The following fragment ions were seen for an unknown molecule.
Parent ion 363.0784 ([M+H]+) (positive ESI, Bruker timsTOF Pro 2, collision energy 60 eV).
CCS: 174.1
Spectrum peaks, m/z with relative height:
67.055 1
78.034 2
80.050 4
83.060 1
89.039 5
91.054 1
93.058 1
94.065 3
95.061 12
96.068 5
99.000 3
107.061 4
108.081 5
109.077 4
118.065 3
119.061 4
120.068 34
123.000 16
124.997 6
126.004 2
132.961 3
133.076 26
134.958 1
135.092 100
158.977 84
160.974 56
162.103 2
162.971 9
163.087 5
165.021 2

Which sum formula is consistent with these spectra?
C17H16Cl2N4O
Top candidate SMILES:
C1Cn2cc(C)nc2CC1c1nc(Cc2ccc(Cl)cc2Cl)no1
